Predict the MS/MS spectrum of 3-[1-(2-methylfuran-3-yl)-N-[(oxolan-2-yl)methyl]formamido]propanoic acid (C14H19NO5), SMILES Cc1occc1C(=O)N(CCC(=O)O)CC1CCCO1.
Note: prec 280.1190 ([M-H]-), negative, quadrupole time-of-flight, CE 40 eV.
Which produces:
moderate: 108.044 [C6H6NO-]; 123.029; 134.093; 207.091 [C11H13NO3-]. major: 81.034 [C5H5O-]; 124.039 [C6H6NO2-]; 208.099 [C11H14NO3-].
